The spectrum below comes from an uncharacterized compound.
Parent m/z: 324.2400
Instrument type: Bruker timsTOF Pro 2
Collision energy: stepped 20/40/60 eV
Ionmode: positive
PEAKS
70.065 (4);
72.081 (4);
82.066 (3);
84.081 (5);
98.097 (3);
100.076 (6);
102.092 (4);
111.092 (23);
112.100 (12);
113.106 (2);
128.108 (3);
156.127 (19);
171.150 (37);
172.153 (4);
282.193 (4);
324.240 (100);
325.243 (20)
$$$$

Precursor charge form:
[M+H]+
Give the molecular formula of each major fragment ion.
282.193 C13H24N5O2+, 171.150 C9H19N2O+, 112.100 C6H12N2+, 111.092 C6H11N2+, 102.092 C5H12NO+, 100.076 C5H10NO+, 84.081 C5H10N+, 70.065 C4H8N+
So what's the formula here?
C16H29N5O2
In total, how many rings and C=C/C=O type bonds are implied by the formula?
5
Structure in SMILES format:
c1(NC(=O)CN2CCN(CC(C)O)C(C)C2)ccnn1C(C)C
